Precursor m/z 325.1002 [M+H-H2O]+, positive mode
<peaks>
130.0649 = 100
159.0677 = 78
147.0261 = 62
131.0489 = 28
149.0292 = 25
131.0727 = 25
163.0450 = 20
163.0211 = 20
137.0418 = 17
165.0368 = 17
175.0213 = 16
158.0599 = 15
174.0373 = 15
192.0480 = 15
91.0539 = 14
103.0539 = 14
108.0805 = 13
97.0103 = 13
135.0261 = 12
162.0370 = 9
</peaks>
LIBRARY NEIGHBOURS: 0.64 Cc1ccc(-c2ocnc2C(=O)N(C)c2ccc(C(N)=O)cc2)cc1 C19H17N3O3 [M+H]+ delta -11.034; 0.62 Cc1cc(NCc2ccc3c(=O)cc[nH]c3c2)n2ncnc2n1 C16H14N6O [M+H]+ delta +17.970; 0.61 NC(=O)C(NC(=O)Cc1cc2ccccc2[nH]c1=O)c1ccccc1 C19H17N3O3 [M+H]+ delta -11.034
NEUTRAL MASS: 342.1038
CANDIDATE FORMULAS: C16H20F2N2S2 (-0.3 ppm), C18H18N2O3S (-1.0 ppm), C7H18ClF3N6O4 (+1.4 ppm), C13H19ClN6OS (+1.6 ppm), C10H17ClF2N6O3 (+4.7 ppm); 44 CHNOPSFCl formulas within 5 ppm
FORMULA: C18H18N2O3S
FRAGMENTS: 163.0450 C9H9NS+; 159.0677 C10H9NO+; 147.0261 C9H7S+
SMILES: Cc1ccccc1NC(=O)NCC(O)c1ccc(-c2ccco2)s1
INSTRUMENT: Orbitrap ID-X
COLLISION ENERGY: NCE 60
